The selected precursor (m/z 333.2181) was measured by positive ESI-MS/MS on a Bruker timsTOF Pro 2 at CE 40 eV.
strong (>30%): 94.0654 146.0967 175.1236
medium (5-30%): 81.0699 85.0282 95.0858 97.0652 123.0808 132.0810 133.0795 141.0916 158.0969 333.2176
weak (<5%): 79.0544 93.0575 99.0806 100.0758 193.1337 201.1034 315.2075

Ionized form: [M+H]+
Exact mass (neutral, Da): 332.2100
What's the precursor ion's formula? C19H29N2O3+
Which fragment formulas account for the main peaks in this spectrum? 175.1236 C11H15N2+; 146.0967 C10H12N+; 141.0916 C8H13O2+; 123.0808 C8H11O+; 97.0652 C6H9O+; 95.0858 C7H11+; 94.0654 C6H8N+; 81.0699 C6H9+
Peak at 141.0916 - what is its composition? C8H13O2+
Neutral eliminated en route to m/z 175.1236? C8H14O3
So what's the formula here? C19H28N2O3
double_bond_equivalents: 7
Functional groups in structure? amide; alcohol; pyridine; piperidine
Proposed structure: O=C(CCC1CCCCO1)N1CCC(O)(Cc2ccncc2)CC1
